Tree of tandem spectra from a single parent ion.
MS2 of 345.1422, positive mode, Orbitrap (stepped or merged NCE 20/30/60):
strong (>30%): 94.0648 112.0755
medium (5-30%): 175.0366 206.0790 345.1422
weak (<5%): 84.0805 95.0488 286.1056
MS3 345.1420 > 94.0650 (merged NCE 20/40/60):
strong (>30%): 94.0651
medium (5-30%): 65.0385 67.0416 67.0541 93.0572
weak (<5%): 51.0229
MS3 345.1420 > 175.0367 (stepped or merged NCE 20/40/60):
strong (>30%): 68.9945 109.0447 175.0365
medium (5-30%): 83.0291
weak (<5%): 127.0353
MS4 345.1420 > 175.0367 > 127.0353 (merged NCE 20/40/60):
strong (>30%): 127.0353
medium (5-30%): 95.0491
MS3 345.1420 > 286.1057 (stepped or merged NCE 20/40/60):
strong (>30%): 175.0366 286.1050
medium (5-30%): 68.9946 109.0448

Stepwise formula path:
C16H20F3N2O3+ -(C10H12F3NO3)-> C6H8N+
C16H20F3N2O3+ -(C8H14N2O2)-> C8H6F3O+ -(CHFO)-> C7H5F2+
C16H20F3N2O3+ -(C2H5NO)-> C14H15F3NO2+
{"adduct": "[M+H]+", "formula": "C16H19F3N2O3", "smiles": "CN(Cc1ccc(OC(F)(F)F)cc1)C(=O)C1CC2OCCC2N1"}
